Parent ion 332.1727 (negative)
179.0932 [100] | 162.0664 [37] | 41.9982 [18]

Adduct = [M-H]-
Candidate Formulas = C14H25F2N5S (+0.3 ppm), C16H23N5O3 (-0.3 ppm), C10H24N9O2P (+2.8 ppm), C11H23F4N5O2 (+3.6 ppm), C16H26ClF2N3 (+4.9 ppm); 13 CHNOPSFCl formulas within 5 ppm
Formula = C16H23N5O3
Precursor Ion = C16H22N5O3-
Fragments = 179.0932 C8H11N4O-, 41.9982 CNO-
Groups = amide, lactam, pyrrolidine
Smiles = O=C(CN1CCCCCC1=O)NC1CCN(c2ncc[nH]c2=O)C1
Instrument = Orbitrap ID-X
Collision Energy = NCE 45
